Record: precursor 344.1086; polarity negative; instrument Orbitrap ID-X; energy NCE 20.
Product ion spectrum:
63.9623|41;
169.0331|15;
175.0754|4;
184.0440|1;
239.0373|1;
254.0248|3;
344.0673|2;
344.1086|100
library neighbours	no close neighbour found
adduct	[M-H]-
candidate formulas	C11H25Cl2N5OS (+0.5 ppm), C17H17ClFN5 (+0.7 ppm), C10H19N9OS2 (+1.4 ppm), C17H19N3O3S (+3.4 ppm), C13H19N3O8 (-3.9 ppm); 32 CHNOPSFCl formulas within 5 ppm
formula	C17H19N3O3S
fragments	169.0331 C8H9O2S-, 63.9623 O2S-
rdbe	10
smiles	Cc1cccc(CS(=O)(=O)NCc2ccc(-c3ccnn3C)o2)c1
